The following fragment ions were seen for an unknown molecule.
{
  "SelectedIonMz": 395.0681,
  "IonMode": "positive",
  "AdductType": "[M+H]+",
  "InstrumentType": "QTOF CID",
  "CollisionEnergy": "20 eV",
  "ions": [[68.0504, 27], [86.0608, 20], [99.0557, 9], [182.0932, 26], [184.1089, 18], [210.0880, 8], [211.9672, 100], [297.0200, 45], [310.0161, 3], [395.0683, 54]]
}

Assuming [M+H]+, what neutral mass results? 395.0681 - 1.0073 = 394.0608 Da.
Tolerance 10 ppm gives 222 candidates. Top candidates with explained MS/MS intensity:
C13H16F6N2OS2 0.0 ppm, 100%
C13H11FN8O4S +0.1 ppm, 100%
C10H16Cl2N10OS +0.5 ppm, 100%
C17H16Cl2N4O3 +2.2 ppm, 100%
Parsimony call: C17H16Cl2N4O3 (+2.2 ppm, RDBE 11) beats C13H16F6N2OS2, which covers the fragments equally but needs more heteroatom kinds.
Working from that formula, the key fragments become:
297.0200 C13H11Cl2N2O2+, loss of C4H6N2O
211.9672 C9H4Cl2NO+, loss of C8H13N3O2
182.0932 C8H12N3O2+, loss of C9H5Cl2NO
86.0608 C4H8NO+, loss of C13H9Cl2N3O2
68.0504 C4H6N+, loss of C13H11Cl2N3O3
Explained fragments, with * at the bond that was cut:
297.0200 *C1CC(O)CN1C(=O)c1[nH]c2ccc(Cl)cc2c1Cl
211.9672 *C(=O)c1[nH]c2ccc(Cl)cc2c1Cl
182.0932 *N1CC(O)CC1c1nnc(CC)o1
86.0608 *C1CC(O)CN1*
The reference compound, CCc1nnc(C2CC(O)CN2C(=O)c2[nH]c3ccc(Cl)cc3c2Cl)o1, has the formula C17H16Cl2N4O3.
